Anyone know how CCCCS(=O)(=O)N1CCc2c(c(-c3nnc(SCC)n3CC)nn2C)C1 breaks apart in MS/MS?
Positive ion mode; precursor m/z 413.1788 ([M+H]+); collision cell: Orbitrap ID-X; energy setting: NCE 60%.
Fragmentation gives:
204.125 15
208.065 20
232.156 30
234.081 42
235.088 19
236.097 63
237.093 6
262.112 100
263.112 23
264.128 20
265.124 14
291.139 15
